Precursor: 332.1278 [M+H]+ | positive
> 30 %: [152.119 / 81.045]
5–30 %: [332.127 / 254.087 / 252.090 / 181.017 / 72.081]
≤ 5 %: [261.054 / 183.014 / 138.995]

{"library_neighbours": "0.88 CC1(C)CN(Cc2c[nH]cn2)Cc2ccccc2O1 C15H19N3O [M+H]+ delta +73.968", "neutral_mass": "331.1200", "candidate_formulas": "C16H18ClN5O (+1.6 ppm), C16H20F3NOS (-3.8 ppm), C19H16F3NO (+6.4 ppm), C13H21F4NO2S (-7.2 ppm), C13H18FN3O6 (+7.7 ppm); 60 CHNOPSFCl formulas within 10 ppm", "formula": "C16H18ClN5O", "fragments": "252.090 C12H15ClN3O+; 181.017 C8H6ClN2O+; 152.119 C8H14N3+; 81.045 C4H5N2+; 72.081 C4H10N+", "groups": "tertiary amine, benzene ring, imidazole, aryl chloride", "smiles": "CC(C)N(Cc1c[nH]cn1)Cc1nnc(-c2ccccc2Cl)o1", "instrument": "Bruker timsTOF Pro 2", "collision_energy": "20/40/60 eV combined", "ccs": "182.4"}
